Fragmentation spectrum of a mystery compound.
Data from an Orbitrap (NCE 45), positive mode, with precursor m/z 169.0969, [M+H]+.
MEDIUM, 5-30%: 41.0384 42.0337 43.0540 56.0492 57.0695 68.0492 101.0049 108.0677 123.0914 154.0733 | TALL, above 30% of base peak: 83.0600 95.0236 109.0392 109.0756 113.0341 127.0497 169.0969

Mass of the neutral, [M+H]+ basis: 169.0969 - 1.0073 = 168.0896 Da
The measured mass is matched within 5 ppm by C8H12N2O2 alone (-1.5 ppm, RDBE 4).
Key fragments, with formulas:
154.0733 C7H10N2O2+, loss of a methyl radical (CH3)
123.0914 C7H11N2+, loss of formic acid (or H2O + CO) (CH2O2)
109.0756 C6H9N2+, loss of acetic acid (C2H4O2)
109.0392 C5H5N2O+, loss of C3H8O
108.0677 C6H8N2+, loss of C2H5O2
83.0600 C4H7N2+, loss of C4H6O2
57.0695 C4H9+, loss of C4H4N2O2; butyl cation
43.0540 C3H7+, loss of C5H6N2O2
41.0384 C3H5+, loss of C5H8N2O2
Proposed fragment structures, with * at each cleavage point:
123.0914 *CC(C)n1ccc(C)n1
109.0756 *C(C)n1ccc(C)n1
108.0677 *C(C)n1ccc(C)n1
83.0600 *n1ccc(C)n1
Formula C8H12N2O2 - structure Cc1ccn(C(C)CC(=O)O)n1.
